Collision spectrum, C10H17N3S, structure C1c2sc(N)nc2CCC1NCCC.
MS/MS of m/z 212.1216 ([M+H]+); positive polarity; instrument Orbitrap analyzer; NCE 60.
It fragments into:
111.026[100]
153.048[69] "C7H9N2S+"
126.037[54] "C6H8NS+"
67.054[53] "C5H7+"
94.065[45]
95.049[29]
99.026[21]
151.033[14] "C7H7N2S+"
127.033[11] "C5H7N2S+"
82.065[9] "C5H8N+"
44.979[9]
65.038[6] "C5H5+"
